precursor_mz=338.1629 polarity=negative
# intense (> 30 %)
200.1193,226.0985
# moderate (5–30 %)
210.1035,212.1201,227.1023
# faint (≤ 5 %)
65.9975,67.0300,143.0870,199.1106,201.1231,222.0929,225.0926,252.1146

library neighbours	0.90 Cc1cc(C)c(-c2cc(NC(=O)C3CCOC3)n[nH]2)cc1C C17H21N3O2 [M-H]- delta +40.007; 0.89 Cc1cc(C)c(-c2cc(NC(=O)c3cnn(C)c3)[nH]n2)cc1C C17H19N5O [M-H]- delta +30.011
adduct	[M-H]-
neutral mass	339.1695
formula	C18H21N5O2
smiles	Cc1cc(C)c(-c2cc(NC(=O)c3cnn(CCO)c3)[nH]n2)cc1C
instrument	Bruker timsTOF Pro 2
collision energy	60 eV
ccs	198.3
